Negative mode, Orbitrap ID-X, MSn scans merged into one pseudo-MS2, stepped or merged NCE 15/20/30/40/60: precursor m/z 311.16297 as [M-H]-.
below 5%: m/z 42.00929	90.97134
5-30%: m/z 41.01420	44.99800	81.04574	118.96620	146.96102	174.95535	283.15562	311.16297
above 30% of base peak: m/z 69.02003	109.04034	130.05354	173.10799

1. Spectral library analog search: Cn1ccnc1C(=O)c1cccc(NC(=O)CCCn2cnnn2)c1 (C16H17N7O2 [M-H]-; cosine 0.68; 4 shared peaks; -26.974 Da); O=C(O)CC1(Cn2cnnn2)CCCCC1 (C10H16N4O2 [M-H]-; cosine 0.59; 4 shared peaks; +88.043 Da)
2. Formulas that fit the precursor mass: C14H29ClO5 (-0.3 ppm), C13H29FN2OS2 (-0.9 ppm), C16H20N6O (+1.2 ppm), C16H28N2S2 (+2.7 ppm); 15 CHNOPSFCl formulas within 5 ppm
3. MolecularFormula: C16H20N6O
4. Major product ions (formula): 173.10799 C11H13N2-; 130.05354 C8H6N2-; 69.02003 CHN4-
5. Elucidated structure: CC(C)n1ccc2c(NC(=O)CCCn3cnnn3)cccc21
